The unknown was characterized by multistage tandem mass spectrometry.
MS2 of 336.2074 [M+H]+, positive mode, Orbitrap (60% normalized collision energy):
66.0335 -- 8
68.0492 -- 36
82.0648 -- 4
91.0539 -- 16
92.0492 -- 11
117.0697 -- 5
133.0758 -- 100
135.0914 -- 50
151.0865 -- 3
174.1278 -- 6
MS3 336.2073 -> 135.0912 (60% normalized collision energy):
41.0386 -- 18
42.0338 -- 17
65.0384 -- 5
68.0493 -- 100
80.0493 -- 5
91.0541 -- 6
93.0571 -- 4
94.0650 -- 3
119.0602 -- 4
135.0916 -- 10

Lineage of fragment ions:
C21H26N3O+ -(C13H15NO)-> C8H11N2+
Anyone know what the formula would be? C21H25N3O. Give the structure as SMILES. Cc1cc(C(=O)N2CCC(Cc3ccccc3)CC2)nc(C2CC2)n1.
